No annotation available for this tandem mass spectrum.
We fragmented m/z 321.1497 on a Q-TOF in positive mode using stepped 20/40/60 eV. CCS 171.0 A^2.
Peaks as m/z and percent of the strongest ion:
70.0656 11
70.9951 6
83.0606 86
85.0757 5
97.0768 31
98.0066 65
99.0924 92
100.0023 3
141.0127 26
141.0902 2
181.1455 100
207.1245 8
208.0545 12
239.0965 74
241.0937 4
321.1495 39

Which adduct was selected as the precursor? [M+H]+
What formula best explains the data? C14H20N6OS
In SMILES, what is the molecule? n1(C)ccnc1C1CN(C(=O)NCc2cscn2)CCN1C
